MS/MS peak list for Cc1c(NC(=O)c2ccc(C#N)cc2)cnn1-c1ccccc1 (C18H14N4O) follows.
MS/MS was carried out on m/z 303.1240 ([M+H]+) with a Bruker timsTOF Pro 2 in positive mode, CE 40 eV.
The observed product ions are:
{77.0392;0.045 | 102.0346;0.456 | 118.0661;0.155 | 130.0296;1.000 | 130.0663;0.063 | 157.0769;0.047 | 173.0956;0.068 | 285.1138;0.042}
Ion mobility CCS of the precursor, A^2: 181.0
